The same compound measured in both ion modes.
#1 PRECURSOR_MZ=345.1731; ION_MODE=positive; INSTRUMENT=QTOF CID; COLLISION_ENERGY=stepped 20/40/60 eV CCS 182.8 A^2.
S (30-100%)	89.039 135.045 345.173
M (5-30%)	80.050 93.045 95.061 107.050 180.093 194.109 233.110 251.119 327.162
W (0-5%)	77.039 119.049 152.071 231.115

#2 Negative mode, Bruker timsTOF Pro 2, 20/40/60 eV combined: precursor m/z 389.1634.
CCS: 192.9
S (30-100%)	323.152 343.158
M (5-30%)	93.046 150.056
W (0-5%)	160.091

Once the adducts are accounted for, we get 344.1658 from 345.1731 as [M+H]+, 344.1652 from 389.1634 as [M+HCOO]-.
Formula	C18H21FN4O2
Fragments	from the [M+HCOO]- precursor, 343.158 C18H20FN4O2-, 323.152 C18H19N4O2-, 150.056 C8H8NO2-, 93.046 C5H5N2-
Smiles	O=C(NCC1CC(F)CN1Cc1cncnc1)c1cccc(CO)c1
